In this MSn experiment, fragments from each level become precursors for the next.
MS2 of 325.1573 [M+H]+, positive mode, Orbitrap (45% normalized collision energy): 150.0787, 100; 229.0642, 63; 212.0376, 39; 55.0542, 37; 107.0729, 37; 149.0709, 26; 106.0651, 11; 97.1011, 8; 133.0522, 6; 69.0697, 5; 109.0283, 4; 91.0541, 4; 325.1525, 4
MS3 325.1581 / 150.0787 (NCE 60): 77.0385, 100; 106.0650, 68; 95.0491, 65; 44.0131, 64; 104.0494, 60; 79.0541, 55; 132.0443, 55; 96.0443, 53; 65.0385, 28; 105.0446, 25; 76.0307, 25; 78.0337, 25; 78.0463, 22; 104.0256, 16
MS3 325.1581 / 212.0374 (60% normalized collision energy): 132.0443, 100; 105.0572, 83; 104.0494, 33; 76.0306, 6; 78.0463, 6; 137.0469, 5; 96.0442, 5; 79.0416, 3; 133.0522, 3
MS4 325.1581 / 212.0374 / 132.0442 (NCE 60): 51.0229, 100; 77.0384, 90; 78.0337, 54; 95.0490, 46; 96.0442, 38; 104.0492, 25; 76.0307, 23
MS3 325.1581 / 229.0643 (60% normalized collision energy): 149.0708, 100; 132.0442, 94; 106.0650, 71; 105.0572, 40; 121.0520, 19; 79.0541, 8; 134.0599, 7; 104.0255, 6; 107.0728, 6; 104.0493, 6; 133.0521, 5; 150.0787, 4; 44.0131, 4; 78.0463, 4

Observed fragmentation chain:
C16H25N2O3S+, minus C8H15O2S gives C8H10N2O+
C16H25N2O3S+, minus C7H15N gives C9H10NO3S+, minus CH4O2S gives C8H6NO+
C16H25N2O3S+, minus C7H12 gives C9H13N2O3S+
FORMULA: C16H24N2O3S
SMILES: CN(c1ccc(C(=O)NC2CCCCCC2)cc1)S(C)(=O)=O
